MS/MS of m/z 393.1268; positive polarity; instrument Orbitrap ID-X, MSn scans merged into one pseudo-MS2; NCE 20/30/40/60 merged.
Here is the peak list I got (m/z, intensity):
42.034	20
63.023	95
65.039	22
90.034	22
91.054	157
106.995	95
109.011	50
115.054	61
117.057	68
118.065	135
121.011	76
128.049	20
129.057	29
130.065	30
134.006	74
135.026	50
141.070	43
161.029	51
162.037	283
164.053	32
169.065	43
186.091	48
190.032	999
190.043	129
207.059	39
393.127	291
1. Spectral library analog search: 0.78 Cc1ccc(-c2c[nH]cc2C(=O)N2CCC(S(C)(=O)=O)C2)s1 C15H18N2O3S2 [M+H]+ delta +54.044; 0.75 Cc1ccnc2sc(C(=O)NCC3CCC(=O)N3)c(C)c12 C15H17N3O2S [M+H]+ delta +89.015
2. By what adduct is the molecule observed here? [M+H]+
3. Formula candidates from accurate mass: C22H20N2O3S (+0.2 ppm), C22H17F5O (-1.1 ppm), C24H21ClO3 (+4.1 ppm), C12H21FN8O2S2 (-4.5 ppm); 82 CHNOPSFCl formulas within 5 ppm
4. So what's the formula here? C22H20N2O3S
5. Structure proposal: c12ccccc1C(=O)OC21CCN(C(=O)c2ccc3nc(CC)sc3c2)CC1
